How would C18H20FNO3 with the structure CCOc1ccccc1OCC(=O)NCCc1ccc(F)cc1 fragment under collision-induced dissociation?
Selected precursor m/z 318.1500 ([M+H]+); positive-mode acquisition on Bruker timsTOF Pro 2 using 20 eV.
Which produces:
m/z	Abundance	ion
123.045	12	C7H7O2+
123.061	57	C8H8F+
140.088	19	C8H11FN+
151.076	78
152.086	37	C9H11FN+
180.083	19	C10H11FNO+
290.119	33	C16H17FNO3+
318.151	100	C18H21FNO3+
Ion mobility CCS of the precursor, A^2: 173.1
